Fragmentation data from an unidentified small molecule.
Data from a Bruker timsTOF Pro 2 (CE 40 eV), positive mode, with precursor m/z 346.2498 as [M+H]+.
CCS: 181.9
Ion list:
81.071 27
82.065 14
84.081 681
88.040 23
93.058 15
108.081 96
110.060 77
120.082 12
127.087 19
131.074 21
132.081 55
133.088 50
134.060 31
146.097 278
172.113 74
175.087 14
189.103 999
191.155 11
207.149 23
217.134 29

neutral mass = 345.2416
precursor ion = C20H32N3O2+
fragments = 189.103 C11H13N2O+; 172.113 C12H14N+; 146.097 C10H12N+; 133.088 C9H11N+; 132.081 C9H10N+; 110.060 C6H8NO+; 108.081 C7H10N+; 84.081 C5H10N+
diagnostic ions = 84.081 = tetrahydropyridinium (piperidine type)
formula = C20H31N3O2
rdbe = 7
groups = methoxy; aniline nitrogen; urea; benzene ring; piperidine
smiles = COC1CCCCC1NC(=O)N1CCC(N(C)c2ccccc2)CC1
